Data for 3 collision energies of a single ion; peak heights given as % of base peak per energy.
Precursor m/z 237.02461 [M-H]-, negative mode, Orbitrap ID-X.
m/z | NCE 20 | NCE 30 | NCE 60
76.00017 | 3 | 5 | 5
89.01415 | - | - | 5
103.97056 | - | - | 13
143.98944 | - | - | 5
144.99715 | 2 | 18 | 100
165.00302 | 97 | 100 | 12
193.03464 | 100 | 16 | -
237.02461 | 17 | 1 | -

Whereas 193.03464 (C7H8ClF2N2-) is the most intense fragment under gentle conditions, 144.99715 (C5H3ClFN2-) prevails under harsh ones.
{"fragments": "193.03464 C7H8ClF2N2-, 165.00302 C5H4ClF2N2-, 144.99715 C5H3ClFN2-", "formula": "C8H9ClF2N2O2", "smiles": "Cc1c(Cl)c(C(F)F)nn1C(C)C(=O)O"}
